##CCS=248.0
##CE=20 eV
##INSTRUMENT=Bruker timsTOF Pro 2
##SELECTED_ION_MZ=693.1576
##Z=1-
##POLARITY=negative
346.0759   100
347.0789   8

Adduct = [2M-H]-
Formula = C17H17NO5S
Fragments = 346.0759 C17H16NO5S-
